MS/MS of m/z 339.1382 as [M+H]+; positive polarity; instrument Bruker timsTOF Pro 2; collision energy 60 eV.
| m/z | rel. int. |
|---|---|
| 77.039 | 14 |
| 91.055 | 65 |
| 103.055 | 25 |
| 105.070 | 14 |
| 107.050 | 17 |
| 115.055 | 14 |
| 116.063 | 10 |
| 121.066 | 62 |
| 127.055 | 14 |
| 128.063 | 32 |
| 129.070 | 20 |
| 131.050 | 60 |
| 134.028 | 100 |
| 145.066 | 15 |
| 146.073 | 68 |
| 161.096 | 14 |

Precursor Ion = C16H23N2O4S+
Formula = C16H22N2O4S
Smiles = c1(OC)cccc(C2CCCN2C(=O)CN2CCCS2(=O)=O)c1
